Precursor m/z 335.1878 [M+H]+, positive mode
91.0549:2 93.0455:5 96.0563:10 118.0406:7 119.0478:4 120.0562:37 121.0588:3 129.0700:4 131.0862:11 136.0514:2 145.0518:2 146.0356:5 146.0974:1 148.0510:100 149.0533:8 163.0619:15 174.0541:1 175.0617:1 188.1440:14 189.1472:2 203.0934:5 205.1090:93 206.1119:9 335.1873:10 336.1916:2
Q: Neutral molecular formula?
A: C20H22N4O
Q: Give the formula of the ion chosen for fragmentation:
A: C20H23N4O+
Q: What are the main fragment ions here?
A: 205.1090 C10H13N4O+, 188.1440 C13H18N+, 163.0619 C7H7N4O+, 148.0510 C7H6N3O+, 120.0562 C6H6N3+
Q: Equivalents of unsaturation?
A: 12
Q: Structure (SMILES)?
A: c1c(C(=O)N(CCC)C2CCc3ccccc3C2)ccc2nncn12
Q: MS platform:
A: Bruker timsTOF Pro 2
Q: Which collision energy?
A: 40 eV
Q: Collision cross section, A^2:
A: 186.3
